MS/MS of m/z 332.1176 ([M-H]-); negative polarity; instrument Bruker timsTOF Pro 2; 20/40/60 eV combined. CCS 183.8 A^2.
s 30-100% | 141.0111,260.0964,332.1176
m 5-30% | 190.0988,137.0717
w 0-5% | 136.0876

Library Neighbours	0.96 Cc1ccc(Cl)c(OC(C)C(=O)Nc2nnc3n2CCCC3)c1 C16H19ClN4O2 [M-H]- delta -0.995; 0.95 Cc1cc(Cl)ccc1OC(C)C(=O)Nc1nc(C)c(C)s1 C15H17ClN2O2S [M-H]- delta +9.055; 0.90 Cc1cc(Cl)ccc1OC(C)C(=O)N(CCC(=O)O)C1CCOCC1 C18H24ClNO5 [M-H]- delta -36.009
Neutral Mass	333.1244
Formula	C17H20ClN3O2
Fragments	260.0964 C14H15ClN3-; 190.0988 C10H12N3O-; 141.0111 C7H6ClO-
Smiles	Cc1cc(OC(C)C(=O)Nc2c3c(nn2C)CCC3)ccc1Cl
Name	2-(4-chloro-3-methylphenoxy)-N-{2-methyl-2H,4H,5H,6H-cyclopenta[c]pyrazol-3-yl}propanamide
